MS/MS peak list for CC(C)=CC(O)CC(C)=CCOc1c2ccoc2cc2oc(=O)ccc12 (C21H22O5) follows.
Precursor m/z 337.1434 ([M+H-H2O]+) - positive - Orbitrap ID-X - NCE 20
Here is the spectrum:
- 203.0341  100 (C11H7O4+)
- 187.1119  32
- 109.1011  26 (C8H13+)
- 163.0391  10
- 93.0698  10 (C7H9+)
- 107.0854  6 (C8H11+)
- 135.1168  5 (C10H15+)
- 67.0542  3 (C5H7+)
- 281.0815  2 (C17H13O4+)
- 337.1433  2 (C21H21O4+)
